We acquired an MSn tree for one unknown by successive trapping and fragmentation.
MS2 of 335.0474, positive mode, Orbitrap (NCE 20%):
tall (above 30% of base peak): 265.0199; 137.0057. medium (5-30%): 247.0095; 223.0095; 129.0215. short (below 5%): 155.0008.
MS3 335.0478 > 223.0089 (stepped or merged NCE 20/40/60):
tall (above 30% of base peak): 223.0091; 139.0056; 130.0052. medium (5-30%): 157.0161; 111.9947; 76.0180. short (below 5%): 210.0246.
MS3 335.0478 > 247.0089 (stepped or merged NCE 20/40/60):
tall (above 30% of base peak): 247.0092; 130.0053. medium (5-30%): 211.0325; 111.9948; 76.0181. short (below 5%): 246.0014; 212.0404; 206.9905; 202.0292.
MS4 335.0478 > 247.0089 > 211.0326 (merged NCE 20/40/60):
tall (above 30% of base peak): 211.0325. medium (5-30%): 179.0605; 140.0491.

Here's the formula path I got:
C13H12ClN6OS+ -(CH4N4O)-> C12H8ClN2S+ -(ClH)-> C12H7N2S+
ADDUCT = [M+H]+
FORMULA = C13H11ClN6OS
SMILES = O=C(CC(c1ccsc1)n1cnnn1)Nc1ccc(Cl)cn1
